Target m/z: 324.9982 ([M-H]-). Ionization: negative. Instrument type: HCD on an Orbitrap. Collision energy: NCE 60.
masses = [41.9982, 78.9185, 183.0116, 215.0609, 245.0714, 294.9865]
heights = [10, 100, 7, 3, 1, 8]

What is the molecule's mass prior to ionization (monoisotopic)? 326.0055. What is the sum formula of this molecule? C16H11BrN2O. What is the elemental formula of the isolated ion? C16H10BrN2O-. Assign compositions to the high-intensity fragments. 294.9865 C15H8BrN2-, 78.9185 Br-, 41.9982 CNO-. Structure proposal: O=C1Cc2c([nH]c3ccc(Br)cc23)-c2ccccc2N1. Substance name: kenpaullone.
